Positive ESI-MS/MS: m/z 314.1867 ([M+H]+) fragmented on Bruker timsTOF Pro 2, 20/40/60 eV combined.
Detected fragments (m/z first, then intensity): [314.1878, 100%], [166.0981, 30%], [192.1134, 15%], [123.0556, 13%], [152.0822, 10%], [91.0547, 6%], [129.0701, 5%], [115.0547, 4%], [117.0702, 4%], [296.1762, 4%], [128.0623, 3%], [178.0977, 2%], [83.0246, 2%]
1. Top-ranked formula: C18H23N3O2
2. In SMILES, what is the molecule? c1cccc(C2CCN(c3nc(C)cc(OC)n3)CC2CO)c1
